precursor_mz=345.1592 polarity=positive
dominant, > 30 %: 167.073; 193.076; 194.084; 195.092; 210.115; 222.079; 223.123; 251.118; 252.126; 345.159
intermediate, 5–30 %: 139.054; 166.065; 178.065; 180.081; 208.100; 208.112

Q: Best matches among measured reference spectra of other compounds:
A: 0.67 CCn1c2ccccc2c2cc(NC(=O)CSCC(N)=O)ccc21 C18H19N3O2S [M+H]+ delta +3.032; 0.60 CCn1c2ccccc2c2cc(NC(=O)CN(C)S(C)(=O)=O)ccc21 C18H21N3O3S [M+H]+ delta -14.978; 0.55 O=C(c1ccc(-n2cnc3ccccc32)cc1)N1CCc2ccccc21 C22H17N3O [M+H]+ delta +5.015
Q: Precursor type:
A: [M+H]+
Q: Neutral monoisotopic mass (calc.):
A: 344.1525
Q: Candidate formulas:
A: C14H24N4O4S (+0.3 ppm), C12H18F2N8O2 (-0.4 ppm), C22H20N2O2 (-1.6 ppm); 31 CHNOPSFCl formulas within 5 ppm
Q: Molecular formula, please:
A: C22H20N2O2
Q: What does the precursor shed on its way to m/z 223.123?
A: C7H6O2
Q: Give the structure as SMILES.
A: CCn1c2ccccc2c2cc(NC(=O)COc3ccccc3)ccc21
Q: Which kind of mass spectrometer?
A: Orbitrap ID-X, MSn scans merged into one pseudo-MS2
Q: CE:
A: NCE 20/30/40/60 merged
